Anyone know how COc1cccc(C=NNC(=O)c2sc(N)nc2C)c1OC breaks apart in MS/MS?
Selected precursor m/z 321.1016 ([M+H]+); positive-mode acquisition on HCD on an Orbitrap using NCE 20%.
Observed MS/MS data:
m/z=321.1014 | y=999 | ion=C14H17N4O3S+; m/z=115.0323 | y=829 | ion=C4H7N2S+; m/z=207.0765 | y=227 | ion=C10H11N2O3+; m/z=141.0116 | y=183 | ion=C5H5N2OS+; m/z=158.0382 | y=42 | ion=C5H8N3OS+.
